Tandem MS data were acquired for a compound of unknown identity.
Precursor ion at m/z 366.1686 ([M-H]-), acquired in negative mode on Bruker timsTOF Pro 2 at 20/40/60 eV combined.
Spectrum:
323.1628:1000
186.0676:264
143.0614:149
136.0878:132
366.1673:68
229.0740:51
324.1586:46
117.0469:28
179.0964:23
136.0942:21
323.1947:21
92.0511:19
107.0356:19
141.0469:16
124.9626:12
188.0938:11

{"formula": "C18H21N7O2", "smiles": "Cc1nnc(C(NC(=O)c2cc(C(N)=O)n(-c3ccccc3)n2)C(C)C)[nH]1"}
